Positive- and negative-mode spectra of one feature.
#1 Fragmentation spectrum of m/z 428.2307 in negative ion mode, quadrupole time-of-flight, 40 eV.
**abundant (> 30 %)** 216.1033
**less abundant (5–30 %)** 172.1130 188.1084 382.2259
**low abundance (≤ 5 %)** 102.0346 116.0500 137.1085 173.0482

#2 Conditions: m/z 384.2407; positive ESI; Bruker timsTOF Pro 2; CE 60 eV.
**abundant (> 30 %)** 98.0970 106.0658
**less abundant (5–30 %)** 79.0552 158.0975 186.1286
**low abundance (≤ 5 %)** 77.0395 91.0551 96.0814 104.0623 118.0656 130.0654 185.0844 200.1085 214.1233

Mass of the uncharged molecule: 383.2325 from 428.2307 as [M+HCOO]-, 383.2334 from 384.2407 as [M+H]+.
formula: C21H29N5O2
fragments: from the [M+HCOO]- precursor, 382.2259 C21H28N5O2-; 216.1033 C13H14NO2-; 188.1084 C12H14NO-; 172.1130 C12H14N-
smiles: c1cnnn1CC1CCN(C(=O)C(NC(=O)CC(C)C)c2ccccc2)CC1
